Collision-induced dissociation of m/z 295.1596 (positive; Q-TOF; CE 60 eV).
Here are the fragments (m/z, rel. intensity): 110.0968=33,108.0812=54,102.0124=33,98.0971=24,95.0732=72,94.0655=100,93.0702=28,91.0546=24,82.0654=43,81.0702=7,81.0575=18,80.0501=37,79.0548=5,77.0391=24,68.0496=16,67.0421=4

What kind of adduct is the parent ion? [M+H]+
Theoretical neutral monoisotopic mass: 294.1514
What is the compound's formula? C14H22N4OS
Groups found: thioether
What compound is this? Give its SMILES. CC(Sc1nncn1C(C)C)c1ncc(C(C)(C)C)o1
